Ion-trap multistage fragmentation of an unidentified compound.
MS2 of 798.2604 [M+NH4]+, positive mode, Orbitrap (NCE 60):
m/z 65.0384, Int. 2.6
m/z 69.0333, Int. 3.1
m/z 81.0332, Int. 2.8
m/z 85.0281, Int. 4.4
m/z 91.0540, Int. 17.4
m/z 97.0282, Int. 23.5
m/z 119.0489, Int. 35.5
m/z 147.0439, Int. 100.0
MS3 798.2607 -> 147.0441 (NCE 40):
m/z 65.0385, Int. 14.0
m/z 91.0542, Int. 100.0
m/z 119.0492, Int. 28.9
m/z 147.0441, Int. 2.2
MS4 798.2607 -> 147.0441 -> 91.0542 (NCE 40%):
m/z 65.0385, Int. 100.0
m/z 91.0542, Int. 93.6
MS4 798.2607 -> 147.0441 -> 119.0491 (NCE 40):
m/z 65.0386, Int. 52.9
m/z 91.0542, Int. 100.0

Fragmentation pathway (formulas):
C39H44NO17+ -(C30H37NO15)-> C9H7O2+ -(C2O2)-> C7H7+
C39H44NO17+ -(C30H37NO15)-> C9H7O2+ -(CO)-> C8H7O+
Q: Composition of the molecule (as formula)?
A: C39H40O17
Q: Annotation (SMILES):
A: O=C(C=Cc1ccc(O)cc1)OCC1OC(OC2(CO)OC(CO)C(OC(=O)C=Cc3ccc(O)cc3)C2O)C(OC(=O)C=Cc2ccc(O)cc2)C(O)C1O
Q: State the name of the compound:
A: Myricadenin A
